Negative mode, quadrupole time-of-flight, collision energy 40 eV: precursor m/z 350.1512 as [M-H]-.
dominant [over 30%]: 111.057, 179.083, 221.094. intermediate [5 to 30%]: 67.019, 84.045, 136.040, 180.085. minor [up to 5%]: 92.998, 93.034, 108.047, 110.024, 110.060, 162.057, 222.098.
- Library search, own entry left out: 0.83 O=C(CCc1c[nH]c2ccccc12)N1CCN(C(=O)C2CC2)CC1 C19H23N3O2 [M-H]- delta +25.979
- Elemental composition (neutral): C20H21N3O3
- Formula, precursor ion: C20H20N3O3-
- In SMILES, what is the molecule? O=C(CCc1c[nH]c2ccccc12)N1CCN(C(=O)c2ccco2)CC1
